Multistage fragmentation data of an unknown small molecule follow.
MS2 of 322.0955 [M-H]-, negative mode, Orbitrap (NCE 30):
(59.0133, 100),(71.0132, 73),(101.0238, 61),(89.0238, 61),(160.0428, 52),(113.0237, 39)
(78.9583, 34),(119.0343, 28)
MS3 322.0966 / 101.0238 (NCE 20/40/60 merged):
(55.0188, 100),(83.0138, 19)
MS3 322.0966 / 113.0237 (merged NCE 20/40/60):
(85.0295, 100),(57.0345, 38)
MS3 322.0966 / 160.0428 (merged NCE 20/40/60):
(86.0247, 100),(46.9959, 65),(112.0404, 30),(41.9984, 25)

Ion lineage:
C12H20NO7S-, minus C8H15NO4S gives C4H5O3-
C12H20NO7S-, minus C7H15NO4S gives C5H5O3-
C12H20NO7S-, minus C6H10O5 gives C6H10NO2S-
FORMULA	C12H21NO7S
CLASS	Lipids and lipid-like molecules / Fatty Acyls
SMILES	CSC=CC(=O)NCCOC1OC(CO)C(O)C(O)C1O
NAME	Entadamide-a-beta-d-glucopyranoside
REPORTED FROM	Entada rheedei, Entada phaseoloides
